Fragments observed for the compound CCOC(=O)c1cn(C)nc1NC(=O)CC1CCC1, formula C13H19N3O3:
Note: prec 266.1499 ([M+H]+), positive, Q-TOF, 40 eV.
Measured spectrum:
124.051,"999" (C5H6N3O+); 142.062,"106" (C5H8N3O2+); 170.093,"71" (C7H12N3O2+); 220.109,"23" (C11H14N3O2+)
